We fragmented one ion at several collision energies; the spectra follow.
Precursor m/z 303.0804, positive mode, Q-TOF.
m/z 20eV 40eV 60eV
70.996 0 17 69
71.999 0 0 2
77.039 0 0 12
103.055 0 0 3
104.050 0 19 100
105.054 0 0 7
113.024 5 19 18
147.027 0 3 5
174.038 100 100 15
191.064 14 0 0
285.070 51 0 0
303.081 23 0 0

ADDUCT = [M+H]+
FRAGMENTS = 285.070 C15H13N2O2S+; 191.064 C10H11N2S+; 174.038 C10H8NS+; 113.024 C5H5O3+; 77.039 C6H5+
FORMULA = C15H14N2O3S
SMILES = O=C(O)C1CC1C(=O)NCc1csc(-c2ccccc2)n1
NAME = 2-{[(2-phenyl-1,3-thiazol-4-yl)methyl]carbamoyl}cyclopropane-1-carboxylic acid
